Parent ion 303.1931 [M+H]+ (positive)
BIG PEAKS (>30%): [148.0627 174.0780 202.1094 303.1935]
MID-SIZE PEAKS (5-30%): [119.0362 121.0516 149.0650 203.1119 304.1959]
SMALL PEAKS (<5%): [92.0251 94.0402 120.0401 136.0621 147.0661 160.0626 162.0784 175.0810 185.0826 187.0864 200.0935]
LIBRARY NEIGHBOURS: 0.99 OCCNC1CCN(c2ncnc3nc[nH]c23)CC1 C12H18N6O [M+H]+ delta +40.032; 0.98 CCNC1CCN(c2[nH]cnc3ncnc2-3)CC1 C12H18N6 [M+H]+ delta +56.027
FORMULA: C15H22N6O
SMILES: c1nc(N2CCC(NC3CCOCC3)CC2)c2[nH]cnc2n1
INSTRUMENT: Bruker timsTOF Pro 2
COLLISION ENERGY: stepped 20/40/60 eV
CCS: 173.9
